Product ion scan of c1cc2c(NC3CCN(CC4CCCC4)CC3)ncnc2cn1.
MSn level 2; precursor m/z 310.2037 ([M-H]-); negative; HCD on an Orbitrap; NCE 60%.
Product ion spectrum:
118.041	12
143.036	14	C7H3N4-
144.056	13	C8H6N3-
145.051	100	C7H5N4-
171.067	79	C9H7N4-
310.202	19	C18H24N5-
